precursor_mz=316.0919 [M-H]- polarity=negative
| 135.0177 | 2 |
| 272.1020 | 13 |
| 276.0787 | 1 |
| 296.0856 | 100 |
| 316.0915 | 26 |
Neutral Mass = 317.0987
Candidate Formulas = C13H14F3N3O3 (+1.4 ppm), C11H19N5O2S2 (+3.7 ppm), C7H15F3N7O2P (+4.7 ppm), C21H13F2N (-7.7 ppm), C16H19N3S2 (-9.0 ppm); 53 CHNOPSFCl formulas within 10 ppm
Formula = C13H14F3N3O3
Fragments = 296.0856 C13H12F2N3O3-; 272.1020 C12H13F3N3O-
Neutral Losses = FH (hydrogen fluoride) to 296.0856; CO2 (carbon dioxide) to 272.1020
Smiles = O=C(c1[nH]ncc1C(F)(F)F)N1CCC2(C(=O)O)CCCC12
Instrument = Bruker timsTOF Pro 2
Collision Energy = 20 eV
Ccs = 163.3
